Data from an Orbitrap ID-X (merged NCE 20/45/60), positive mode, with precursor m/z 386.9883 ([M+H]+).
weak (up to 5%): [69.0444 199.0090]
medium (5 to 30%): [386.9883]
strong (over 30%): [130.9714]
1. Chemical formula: C16H13Cl3N2OS
2. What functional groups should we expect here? benzene ring; thiophene; imidazole; aryl chloride
3. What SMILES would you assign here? Clc1ccc(C(Cn2ccnc2)OCc2ccsc2Cl)c(Cl)c1
4. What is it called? Tioconazole
